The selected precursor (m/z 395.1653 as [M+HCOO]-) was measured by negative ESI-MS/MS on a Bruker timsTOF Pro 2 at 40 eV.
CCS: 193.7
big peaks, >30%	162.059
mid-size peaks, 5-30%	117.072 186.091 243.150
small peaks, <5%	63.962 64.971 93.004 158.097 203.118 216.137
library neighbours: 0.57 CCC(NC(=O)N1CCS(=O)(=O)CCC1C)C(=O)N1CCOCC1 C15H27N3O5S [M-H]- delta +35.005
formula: C18H26N2O3S
fragments: 243.150 C15H19N2O-, 186.091 C12H12NO-, 162.059 C6H12NO2S-, 117.072 C9H9-
smiles: CC(NC(=O)N1CC(C)S(=O)(=O)C(C)C1)c1cccc(C2CC2)c1
